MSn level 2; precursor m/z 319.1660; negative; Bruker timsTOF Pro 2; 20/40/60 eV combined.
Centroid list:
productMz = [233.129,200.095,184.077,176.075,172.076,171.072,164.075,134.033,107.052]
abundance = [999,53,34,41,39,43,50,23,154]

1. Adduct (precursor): [M-H]-
2. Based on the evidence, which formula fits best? C17H24N2O4
3. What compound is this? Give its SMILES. COC(=O)CCN1CCN(C(=O)c2cccc(C)c2O)C(C)C1
